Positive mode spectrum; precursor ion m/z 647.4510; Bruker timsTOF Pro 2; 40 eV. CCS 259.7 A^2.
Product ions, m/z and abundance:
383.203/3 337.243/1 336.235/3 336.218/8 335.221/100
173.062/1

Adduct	[2M+Na]+
Formula	C19H28N4
Fragments	335.221 C19H28N4Na+
